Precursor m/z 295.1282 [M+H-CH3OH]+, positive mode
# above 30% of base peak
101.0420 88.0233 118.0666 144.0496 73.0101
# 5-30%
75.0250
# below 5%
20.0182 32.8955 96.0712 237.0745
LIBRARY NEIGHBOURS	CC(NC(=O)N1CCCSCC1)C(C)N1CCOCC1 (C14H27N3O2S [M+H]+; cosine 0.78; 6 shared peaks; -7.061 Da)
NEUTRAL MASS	326.1464
CANDIDATE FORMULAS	C16H23FN2O2S (+2.2 ppm), C8H19F5N6O2 (-5.6 ppm), C18H21F3O2 (-6.8 ppm), C13H27O7P (-7.1 ppm), C14H31O2PS2 (-9.7 ppm); 43 CHNOPSFCl formulas within 10 ppm
FORMULA	C16H23FN2O2S
FRAGMENTS	144.0496 C6H10NOS+; 101.0420 C5H9S+; 88.0233 C3H6NS+
SMILES	C1CCSCCN1C(=O)NC(C)C(OC)c1ccccc1F
NAME	N-[1-(2-fluorophenyl)-1-methoxypropan-2-yl]-1,4-thiazepane-4-carboxamide
INSTRUMENT	Bruker timsTOF Pro 2
COLLISION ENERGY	40 eV
CCS	166.4
